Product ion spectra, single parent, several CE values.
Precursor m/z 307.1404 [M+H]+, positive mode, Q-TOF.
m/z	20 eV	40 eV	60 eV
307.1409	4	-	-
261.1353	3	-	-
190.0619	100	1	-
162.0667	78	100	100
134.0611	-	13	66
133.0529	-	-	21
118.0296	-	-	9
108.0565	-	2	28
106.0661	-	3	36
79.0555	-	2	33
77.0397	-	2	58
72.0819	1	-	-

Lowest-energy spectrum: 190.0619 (C9H8N3O2+) on top. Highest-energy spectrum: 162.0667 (C8H8N3O+) on top.
Q: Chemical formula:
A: C14H18N4O4
Q: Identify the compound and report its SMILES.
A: Cc1[nH]c2ccnn2c(=O)c1CC(=O)NC(C(=O)O)C(C)C
